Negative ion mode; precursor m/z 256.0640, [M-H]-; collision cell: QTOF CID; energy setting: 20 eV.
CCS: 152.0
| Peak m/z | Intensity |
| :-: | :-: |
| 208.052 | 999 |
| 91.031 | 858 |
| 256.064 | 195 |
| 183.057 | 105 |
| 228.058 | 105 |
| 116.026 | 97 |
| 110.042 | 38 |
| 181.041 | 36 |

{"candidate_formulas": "C12H8FN5O (0.0 ppm), C8H13F2NO6 (+0.7 ppm), C12H16FNS2 (+1.8 ppm); 23 CHNOPSFCl formulas within 10 ppm", "formula": "C12H8FN5O", "precursor_ion": "C12H7FN5O-", "fragments": "110.042 C6H5FN-", "rdbe": "11", "smiles": "c1(F)ccccc1NC(=O)c1ccc2nnnn2c1"}
